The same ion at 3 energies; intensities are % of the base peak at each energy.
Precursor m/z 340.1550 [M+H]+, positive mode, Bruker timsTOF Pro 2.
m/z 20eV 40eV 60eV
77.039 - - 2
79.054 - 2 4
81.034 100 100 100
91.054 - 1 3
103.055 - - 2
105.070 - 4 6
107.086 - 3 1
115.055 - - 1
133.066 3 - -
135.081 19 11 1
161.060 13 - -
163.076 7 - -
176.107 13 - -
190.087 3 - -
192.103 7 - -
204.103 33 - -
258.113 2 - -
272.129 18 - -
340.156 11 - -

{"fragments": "272.129 C16H18NO3+; 204.103 C12H14NO2+; 176.107 C11H14NO+; 161.060 C10H9O2+; 135.081 C9H11O+; 81.034 C5H5O+", "formula": "C20H21NO4", "smiles": "c1ccoc1CN(Cc1ccco1)C(=O)COc1ccc(CC)cc1"}
